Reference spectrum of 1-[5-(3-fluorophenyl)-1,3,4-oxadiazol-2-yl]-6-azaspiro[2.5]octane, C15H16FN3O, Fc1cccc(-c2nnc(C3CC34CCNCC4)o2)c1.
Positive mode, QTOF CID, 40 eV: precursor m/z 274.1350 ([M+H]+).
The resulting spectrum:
* mz:77.0390; ab:24; ann:C6H5+
* mz:79.0546; ab:44; ann:C6H7+
* mz:81.0702; ab:45; ann:C6H9+
* mz:95.0295; ab:33; ann:C6H4F+
* mz:106.0655; ab:23
* mz:122.0404; ab:22
* mz:123.0247; ab:100
* mz:245.1087; ab:36; ann:C14H14FN2O+
